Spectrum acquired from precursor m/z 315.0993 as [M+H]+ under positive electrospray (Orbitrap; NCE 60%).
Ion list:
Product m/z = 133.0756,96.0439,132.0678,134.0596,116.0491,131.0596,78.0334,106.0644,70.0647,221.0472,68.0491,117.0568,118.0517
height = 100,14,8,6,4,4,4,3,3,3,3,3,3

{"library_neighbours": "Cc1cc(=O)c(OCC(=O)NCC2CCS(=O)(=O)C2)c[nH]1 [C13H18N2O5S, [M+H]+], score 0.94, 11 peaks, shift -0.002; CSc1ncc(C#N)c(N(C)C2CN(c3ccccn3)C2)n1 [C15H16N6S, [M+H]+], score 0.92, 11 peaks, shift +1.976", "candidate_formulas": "C11H15ClF4N4 (-0.4 ppm), C8H19ClN6O3S (-2.4 ppm), C16H15ClN4O (-4.5 ppm); 32 CHNOPSFCl formulas within 5 ppm", "formula": "C16H15ClN4O", "groups": "benzene ring; pyridine; aryl chloride", "smiles": "CN(c1nc2ccc(Cl)cc2o1)C1CN(c2ccccn2)C1"}
